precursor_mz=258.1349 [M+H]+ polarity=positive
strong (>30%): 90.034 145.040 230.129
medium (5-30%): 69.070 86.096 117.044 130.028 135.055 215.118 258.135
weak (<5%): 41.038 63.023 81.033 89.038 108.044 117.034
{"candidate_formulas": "C13H15N5O (-0.1 ppm), C9H20FNO6 (+0.6 ppm), C13H23NS2 (+1.7 ppm), C10H16FN5O2 (-4.6 ppm), C8H15F4N5 (+4.9 ppm)", "formula": "C13H15N5O", "smiles": "CC1CCCN1C(=O)c1ccc(-c2nn[nH]n2)cc1", "instrument": "Orbitrap ID-X", "collision_energy": "stepped or merged NCE 20/30/60"}
